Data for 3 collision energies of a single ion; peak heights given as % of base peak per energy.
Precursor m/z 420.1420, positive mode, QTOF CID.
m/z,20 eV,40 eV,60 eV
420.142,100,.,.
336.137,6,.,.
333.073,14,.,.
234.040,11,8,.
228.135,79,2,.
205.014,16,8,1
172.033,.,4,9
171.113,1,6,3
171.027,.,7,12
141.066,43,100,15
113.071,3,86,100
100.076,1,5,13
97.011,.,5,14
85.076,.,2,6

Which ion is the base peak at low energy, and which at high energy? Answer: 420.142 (C20H26N3O3S2+) and 113.071 (C5H9N2O+), respectively.
{"adduct": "[M+H]+", "fragments": "333.073 C16H17N2O2S2+; 234.040 C12H12NS2+; 228.135 C10H18N3O3+; 205.014 C11H9S2+; 141.066 C6H9N2O2+; 113.071 C5H9N2O+; 100.076 C5H10NO+; 97.011 C5H5S+", "formula": "C20H25N3O3S2", "smiles": "CN(CC(=O)N1CCOCC1)C(=O)CN1CCc2sccc2C1c1cccs1"}
